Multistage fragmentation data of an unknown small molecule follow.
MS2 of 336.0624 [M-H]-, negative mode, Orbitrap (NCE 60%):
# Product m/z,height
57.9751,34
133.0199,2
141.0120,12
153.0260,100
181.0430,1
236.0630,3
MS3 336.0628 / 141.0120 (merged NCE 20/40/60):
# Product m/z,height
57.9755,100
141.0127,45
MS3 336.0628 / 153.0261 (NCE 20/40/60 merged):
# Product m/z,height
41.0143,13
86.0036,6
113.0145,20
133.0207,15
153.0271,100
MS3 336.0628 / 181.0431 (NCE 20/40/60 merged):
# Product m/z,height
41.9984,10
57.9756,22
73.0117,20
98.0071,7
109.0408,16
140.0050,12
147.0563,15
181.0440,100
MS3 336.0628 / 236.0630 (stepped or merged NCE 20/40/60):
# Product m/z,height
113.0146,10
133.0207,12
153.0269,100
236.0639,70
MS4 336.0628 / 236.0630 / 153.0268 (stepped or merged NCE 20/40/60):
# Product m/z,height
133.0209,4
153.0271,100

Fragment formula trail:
C15H12F2N3O2S-, minus C10H7F2NO gives C5H5N2OS-
C15H12F2N3O2S-, minus C7H3F2NO gives C8H9N2OS-
C15H12F2N3O2S-, minus CH5FO2S gives C14H7FN3-
Which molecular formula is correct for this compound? C15H13F2N3O2S
SMILES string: c1cc(NC(=O)CC2CSc3nc(C)cc(=O)n32)cc(F)c1F
